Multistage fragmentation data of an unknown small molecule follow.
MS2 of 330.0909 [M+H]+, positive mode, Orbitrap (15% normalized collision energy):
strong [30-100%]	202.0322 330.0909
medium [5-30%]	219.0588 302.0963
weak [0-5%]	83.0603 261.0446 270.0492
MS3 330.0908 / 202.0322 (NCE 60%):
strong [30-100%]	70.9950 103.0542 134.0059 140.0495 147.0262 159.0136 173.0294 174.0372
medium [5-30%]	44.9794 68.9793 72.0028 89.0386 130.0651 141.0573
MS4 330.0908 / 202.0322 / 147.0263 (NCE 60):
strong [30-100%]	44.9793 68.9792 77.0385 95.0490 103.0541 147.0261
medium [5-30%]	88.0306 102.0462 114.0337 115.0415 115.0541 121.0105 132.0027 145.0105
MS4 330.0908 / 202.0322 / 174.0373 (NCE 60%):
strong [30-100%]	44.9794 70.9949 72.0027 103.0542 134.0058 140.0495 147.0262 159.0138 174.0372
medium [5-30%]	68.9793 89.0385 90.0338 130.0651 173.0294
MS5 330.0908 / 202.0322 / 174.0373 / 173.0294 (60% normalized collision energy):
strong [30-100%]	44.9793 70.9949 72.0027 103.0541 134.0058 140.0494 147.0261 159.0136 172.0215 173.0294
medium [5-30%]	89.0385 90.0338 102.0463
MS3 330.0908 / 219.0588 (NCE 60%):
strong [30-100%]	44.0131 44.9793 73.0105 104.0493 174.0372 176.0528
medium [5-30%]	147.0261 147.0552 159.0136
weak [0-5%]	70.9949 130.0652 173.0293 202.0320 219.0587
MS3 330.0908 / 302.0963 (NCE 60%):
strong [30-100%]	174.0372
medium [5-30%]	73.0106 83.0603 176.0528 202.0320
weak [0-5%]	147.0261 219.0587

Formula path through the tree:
C16H16N3O3S+, minus C5H8N2O2 gives C11H8NOS+, minus C2HNO gives C9H7S+
C16H16N3O3S+, minus C5H8N2O2 gives C11H8NOS+, minus CO gives C10H8NS+, minus H gives C10H7NS+
C16H16N3O3S+, minus C5H5NO2 gives C11H11N2OS+
C16H16N3O3S+, minus CO gives C15H16N3O2S+
{"formula": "C16H15N3O3S", "smiles": "Cc1csc(-c2cccc(C(=O)NC3CCC(=O)NC3=O)c2)n1"}
